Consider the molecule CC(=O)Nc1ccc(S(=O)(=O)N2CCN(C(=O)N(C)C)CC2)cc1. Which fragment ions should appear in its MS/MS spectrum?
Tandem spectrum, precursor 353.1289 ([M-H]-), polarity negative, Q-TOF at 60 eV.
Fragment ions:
91.0424	160
118.0300	669
133.0534	999
134.0248	268
149.0486	48
